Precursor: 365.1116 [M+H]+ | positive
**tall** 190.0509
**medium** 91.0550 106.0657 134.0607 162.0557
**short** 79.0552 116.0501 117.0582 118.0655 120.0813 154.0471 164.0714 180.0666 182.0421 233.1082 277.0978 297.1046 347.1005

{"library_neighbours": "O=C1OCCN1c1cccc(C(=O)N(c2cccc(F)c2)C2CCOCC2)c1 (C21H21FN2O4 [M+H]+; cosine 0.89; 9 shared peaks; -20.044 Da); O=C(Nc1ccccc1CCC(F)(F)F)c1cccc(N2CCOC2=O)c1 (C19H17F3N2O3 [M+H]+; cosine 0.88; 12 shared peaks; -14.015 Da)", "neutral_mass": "364.1035", "candidate_formulas": "C18H15F3N2O3 (+2.3 ppm), C16H26ClO3PS (+4.0 ppm), C10H20ClF3N6OS (-4.6 ppm); 128 CHNOPSFCl formulas within 10 ppm", "formula": "C18H15F3N2O3", "fragments": "190.0509 C10H8NO3+, 118.0655 C8H8N+", "groups": "amide; carbamate; benzene ring; trifluoromethyl", "smiles": "O=C(Nc1ccccc1CC(F)(F)F)c1cccc(N2CCOC2=O)c1", "instrument": "Bruker timsTOF Pro 2", "collision_energy": "40 eV", "ccs": "179.8"}
